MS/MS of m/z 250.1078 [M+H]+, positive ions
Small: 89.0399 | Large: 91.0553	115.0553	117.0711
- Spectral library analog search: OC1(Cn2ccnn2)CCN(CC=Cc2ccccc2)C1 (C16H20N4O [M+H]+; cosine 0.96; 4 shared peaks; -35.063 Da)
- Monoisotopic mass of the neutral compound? 249.1001
- Write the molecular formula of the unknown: C13H15NO4
- Product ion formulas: 117.0711 C9H9+, 115.0553 C9H7+, 91.0553 C7H7+
- Do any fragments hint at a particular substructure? 91.0553 = benzyl/tropylium
- SMILES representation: O=C(NC(CO)C(=O)O)C1Cc2ccccc2C1
- MS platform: Bruker timsTOF Pro 2
- Collision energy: 60 eV
- Collision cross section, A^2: 156.0
